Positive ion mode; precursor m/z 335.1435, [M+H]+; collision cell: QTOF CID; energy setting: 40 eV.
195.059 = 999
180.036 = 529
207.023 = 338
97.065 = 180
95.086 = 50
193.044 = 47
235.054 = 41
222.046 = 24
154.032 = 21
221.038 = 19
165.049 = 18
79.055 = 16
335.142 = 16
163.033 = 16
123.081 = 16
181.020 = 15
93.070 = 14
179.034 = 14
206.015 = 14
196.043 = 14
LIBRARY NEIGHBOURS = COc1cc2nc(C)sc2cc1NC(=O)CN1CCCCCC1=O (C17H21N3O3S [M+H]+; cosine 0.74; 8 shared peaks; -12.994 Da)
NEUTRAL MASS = 334.1351
FORMULA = C17H22N2O3S
GROUPS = amide, methoxy, benzene ring, thiazole
SMILES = COc1cc2nc(C)sc2cc1NC(=O)CCC1CCCOC1
